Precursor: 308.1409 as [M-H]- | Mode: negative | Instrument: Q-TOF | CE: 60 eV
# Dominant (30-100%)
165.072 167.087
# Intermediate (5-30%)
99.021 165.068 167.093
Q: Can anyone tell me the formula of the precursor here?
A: C18H18N3O2-
Q: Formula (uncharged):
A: C18H19N3O2
Q: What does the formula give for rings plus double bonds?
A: 11
Q: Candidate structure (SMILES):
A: O=C1NCC(C(=O)NCC(c2ccccc2)c2ccccc2)N1
